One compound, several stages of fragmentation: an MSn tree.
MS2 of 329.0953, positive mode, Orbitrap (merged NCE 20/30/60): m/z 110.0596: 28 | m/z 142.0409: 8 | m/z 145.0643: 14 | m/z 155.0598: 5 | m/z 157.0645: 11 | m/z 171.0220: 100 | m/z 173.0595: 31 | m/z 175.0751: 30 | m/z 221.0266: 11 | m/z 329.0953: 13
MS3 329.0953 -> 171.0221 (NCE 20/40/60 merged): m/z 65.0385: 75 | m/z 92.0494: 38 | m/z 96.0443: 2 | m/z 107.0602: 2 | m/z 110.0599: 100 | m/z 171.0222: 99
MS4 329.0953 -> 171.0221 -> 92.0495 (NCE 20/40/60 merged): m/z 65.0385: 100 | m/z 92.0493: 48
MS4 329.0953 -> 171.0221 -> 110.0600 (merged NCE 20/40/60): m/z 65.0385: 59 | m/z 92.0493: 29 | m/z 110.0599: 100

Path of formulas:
C17H17N2O3S+ -(C11H10O)-> C6H7N2O2S+ -(HNO2S)-> C6H6N+
1. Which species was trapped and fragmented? [M+H]+
2. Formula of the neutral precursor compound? C17H16N2O3S
3. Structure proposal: COc1ccc(S(=O)(=O)NCc2ccccn2)c2ccccc12
